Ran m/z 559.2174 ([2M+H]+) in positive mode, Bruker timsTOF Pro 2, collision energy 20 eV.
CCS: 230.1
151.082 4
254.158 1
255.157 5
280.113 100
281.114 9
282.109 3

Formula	C13H17N3O2S
